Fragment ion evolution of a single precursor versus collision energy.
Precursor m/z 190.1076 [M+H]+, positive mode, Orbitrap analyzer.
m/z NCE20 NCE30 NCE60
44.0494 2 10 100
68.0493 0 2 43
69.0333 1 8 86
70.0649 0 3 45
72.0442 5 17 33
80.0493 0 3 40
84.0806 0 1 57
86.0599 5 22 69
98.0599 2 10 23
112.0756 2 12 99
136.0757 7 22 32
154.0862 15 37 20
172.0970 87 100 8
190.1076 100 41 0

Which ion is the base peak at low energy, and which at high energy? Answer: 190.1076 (C8H16NO4+) and 44.0494 (C2H6N+), respectively.
fragments: 172.0970 C8H14NO3+, 154.0862 C8H12NO2+, 136.0757 C8H10NO+, 112.0756 C6H10NO+, 98.0599 C5H8NO+, 86.0599 C4H8NO+, 84.0806 C5H10N+, 80.0493 C5H6N+
formula: C8H15NO4
class: Organoheterocyclic compounds / Indolizidines
smiles: OC1CN2CCC(O)C2C(O)C1O
name: castanospermine
main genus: Castanospermum
